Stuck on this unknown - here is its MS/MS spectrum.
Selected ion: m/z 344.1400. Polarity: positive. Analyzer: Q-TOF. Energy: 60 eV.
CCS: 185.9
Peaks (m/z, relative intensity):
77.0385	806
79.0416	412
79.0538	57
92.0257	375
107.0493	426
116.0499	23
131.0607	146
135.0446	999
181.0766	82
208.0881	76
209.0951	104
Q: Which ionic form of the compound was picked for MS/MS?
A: [M+H]+
Q: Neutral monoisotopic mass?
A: 343.1321
Q: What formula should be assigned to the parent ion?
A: C21H18N3O2+
Q: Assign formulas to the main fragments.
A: 208.0881 C13H10N3+; 135.0446 C8H7O2+; 107.0493 C7H7O+; 79.0538 C6H7+; 77.0385 C6H5+
Q: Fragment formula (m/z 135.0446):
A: C8H7O2+
Q: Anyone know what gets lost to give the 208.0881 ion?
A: C8H8O2
Q: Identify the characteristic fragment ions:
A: 135.0446 = methylenedioxybenzyl or methoxybenzoyl, 77.0385 = phenyl
Q: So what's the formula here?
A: C21H17N3O2
Q: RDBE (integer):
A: 15
Q: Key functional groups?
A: amide; methoxy; benzene ring; pyridine; imidazole
Q: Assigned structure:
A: COc1ccc(C(=O)Nc2c(-c3ccccc3)nc3ccccn23)cc1
